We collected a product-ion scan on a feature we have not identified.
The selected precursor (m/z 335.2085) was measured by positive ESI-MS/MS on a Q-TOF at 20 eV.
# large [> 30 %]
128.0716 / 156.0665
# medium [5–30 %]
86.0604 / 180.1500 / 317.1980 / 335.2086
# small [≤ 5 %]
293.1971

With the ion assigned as [M+H]+, the free molecule has mass 335.2085 - 1.0073 = 334.2012.
We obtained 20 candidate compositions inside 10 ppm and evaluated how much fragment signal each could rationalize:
C14H27FN4O4 -1.2 ppm, 100%
C17H26N4O3 +2.2 ppm, 100%
C15H31N2O4P -2.8 ppm, 100%
Coverage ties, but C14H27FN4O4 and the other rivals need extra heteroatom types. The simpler C17H26N4O3 is right (+2.2 ppm; RDBE 7).
Assigned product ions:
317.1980 C17H25N4O2+, loss of water (H2O)
180.1500 C10H18N3+, loss of C7H9NO3
156.0665 C7H10NO3+, loss of C10H17N3
128.0716 C6H10NO2+, loss of C11H17N3O
86.0604 C4H8NO+, loss of C13H19N3O2
Fragment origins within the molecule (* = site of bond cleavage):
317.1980 *CCN(C(C)=O)C(C*)C(=O)Nc1cc(C)n(C2CCCCC2)n1
180.1500 *Nc1cc(C)n(C2CCCCC2)n1
156.0665 *C(=O)C1COCCN1C(C)=O
128.0716 *C1COCCN1C(C)=O
All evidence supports C17H26N4O3 with the connectivity CC(=O)N1CCOCC1C(=O)Nc1cc(C)n(C2CCCCC2)n1.
